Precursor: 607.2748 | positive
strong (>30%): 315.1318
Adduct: [2M+Na]+
Neutral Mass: 292.1423
Formula: C15H20N2O4
Instrument: Bruker timsTOF Pro 2
Collision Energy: 20/40/60 eV combined
Ccs: 244.0
